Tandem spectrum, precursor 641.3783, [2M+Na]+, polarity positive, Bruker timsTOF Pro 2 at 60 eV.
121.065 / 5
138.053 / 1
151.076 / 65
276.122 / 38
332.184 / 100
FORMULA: C17H27NO4
FRAGMENTS: 332.184 C17H27NNaO4+; 276.122 C13H19NNaO4+; 151.076 C9H11O2+; 121.065 C8H9O+
DIAGNOSTIC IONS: 121.065 = methoxybenzyl
RDBE: 5
GROUPS: amide; methoxy; benzene ring
SMILES: CCOCC(=O)N(Cc1ccc(OC)cc1OC)C(C)(C)C
NAME: N-tert-butyl-N-[(2,4-dimethoxyphenyl)methyl]-2-ethoxyacetamide
